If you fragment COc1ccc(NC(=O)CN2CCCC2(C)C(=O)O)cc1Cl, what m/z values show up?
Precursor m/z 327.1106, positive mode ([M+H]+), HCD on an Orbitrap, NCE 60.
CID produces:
55.0540;2.1|67.0540;3.5|68.0492;2.6|69.0696;2.7|82.0649;2.9|83.0727;3.1|84.0805;56.9|85.0645;3.2|96.0805;94.5|97.0884;7.2|114.0912;100.0|124.0756;5.4|142.0863;18.4|148.0394;5.4|163.0629;6.3
